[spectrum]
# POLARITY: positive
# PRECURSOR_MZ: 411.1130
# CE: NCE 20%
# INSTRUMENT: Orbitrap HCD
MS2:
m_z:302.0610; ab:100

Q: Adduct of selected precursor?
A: [M+H]+
Q: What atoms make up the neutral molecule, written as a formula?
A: C19H23ClN2O4S
Q: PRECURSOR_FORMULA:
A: C19H24ClN2O4S+
Q: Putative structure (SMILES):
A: COc1ccc(Cl)cc1S(=O)(=O)N1CCC(COc2ccncc2C)CC1
